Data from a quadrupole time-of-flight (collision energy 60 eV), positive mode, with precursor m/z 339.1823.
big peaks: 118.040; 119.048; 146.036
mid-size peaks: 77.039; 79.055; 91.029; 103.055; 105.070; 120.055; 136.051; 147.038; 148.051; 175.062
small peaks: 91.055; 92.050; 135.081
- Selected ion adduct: [M+H]+
- Composition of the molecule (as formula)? C19H22N4O2
- Assigned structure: COc1ccccc1CCNC(=O)c1cnc2c(cnn2C(C)C)c1
